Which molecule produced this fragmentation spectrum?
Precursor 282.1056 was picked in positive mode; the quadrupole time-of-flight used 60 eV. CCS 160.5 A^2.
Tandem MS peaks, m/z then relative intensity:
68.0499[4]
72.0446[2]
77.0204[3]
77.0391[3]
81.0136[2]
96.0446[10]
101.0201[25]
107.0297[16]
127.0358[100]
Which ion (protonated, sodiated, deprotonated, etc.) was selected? [M+H]+
Which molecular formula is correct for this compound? C13H13F2N3O2
Anyone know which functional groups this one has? urea; benzene ring; aryl fluoride
In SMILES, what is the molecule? Cc1cc(CNC(=O)NCc2cc(F)ccc2F)on1
